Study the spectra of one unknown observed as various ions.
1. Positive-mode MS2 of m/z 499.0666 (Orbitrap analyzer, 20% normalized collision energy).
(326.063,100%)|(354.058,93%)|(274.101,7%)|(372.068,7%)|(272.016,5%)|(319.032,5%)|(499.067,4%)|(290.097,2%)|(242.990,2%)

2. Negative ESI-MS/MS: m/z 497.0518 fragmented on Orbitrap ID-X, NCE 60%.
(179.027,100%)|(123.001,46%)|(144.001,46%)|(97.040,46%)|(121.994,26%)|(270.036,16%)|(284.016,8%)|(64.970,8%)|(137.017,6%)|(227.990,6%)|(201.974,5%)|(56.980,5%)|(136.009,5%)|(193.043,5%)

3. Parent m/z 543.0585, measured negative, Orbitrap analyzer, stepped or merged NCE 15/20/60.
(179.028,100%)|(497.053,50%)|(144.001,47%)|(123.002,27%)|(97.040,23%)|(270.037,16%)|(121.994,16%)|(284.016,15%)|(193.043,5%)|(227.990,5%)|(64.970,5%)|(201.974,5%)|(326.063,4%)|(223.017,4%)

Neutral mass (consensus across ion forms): 498.0593 from 499.0666 as [M+H]+, 498.0591 from 497.0518 as [M-H]-, 498.0603 from 543.0585 as [M+HCOO]-
Suggest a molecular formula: C20H20ClFN4O4S2. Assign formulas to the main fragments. from the [M+H]+ precursor, 354.058 C14H16N3O4S2+, 326.063 C13H16N3O3S2+, 319.032 C13H11N4O2S2+. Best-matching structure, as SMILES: CCc1nc(-c2csc(S(=O)(=O)N3CCCC(C(=O)Nc4ccc(F)c(Cl)c4)C3)c2)no1.
